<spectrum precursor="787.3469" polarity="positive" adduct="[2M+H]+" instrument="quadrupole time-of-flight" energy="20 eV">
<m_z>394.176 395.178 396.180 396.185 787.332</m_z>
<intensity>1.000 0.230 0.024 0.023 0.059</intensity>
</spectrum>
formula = C22H23N3O4
fragments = 394.176 C22H24N3O4+
smiles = O=C(NCc1ccc2c(c1)CNC2)C1CCCN1C(=O)c1ccc2c(c1)OCO2
